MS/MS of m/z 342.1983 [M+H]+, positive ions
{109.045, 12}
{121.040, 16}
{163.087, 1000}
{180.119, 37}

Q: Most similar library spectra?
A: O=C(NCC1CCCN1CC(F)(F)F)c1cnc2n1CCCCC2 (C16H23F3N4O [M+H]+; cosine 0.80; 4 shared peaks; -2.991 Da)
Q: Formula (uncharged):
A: C20H24FN3O
Q: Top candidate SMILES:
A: CC1CCc2n[nH]c(C(=O)N3CC(c4ccc(F)cc4)CC3C)c2C1
Q: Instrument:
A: Bruker timsTOF Pro 2
Q: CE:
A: 40 eV
Q: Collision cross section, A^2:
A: 185.8
